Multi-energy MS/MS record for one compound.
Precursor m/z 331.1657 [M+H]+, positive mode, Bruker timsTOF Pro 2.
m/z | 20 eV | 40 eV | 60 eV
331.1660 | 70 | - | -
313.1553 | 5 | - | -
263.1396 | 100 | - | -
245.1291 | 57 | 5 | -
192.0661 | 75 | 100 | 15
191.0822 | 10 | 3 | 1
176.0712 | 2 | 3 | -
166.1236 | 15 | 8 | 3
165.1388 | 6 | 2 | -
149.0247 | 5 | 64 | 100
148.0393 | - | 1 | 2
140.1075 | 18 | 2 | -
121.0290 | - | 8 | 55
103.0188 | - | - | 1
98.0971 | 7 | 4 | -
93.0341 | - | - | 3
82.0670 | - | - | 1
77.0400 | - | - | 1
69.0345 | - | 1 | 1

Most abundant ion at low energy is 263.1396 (C14H19N2O3+); at high energy it is 149.0247 (C8H5O3+).
fragments	263.1396 C14H19N2O3+; 245.1291 C14H17N2O2+; 192.0661 C10H10NO3+; 191.0822 C10H11N2O2+; 166.1236 C10H16NO+; 149.0247 C8H5O3+; 140.1075 C8H14NO+; 121.0290 C7H5O2+
formula	C18H22N2O4
smiles	CC1(C)CN(C(=O)C2CC2)CCN1C(=O)c1cccc(C(=O)O)c1
name	3-(4-cyclopropanecarbonyl-2,2-dimethylpiperazine-1-carbonyl)benzoic acid
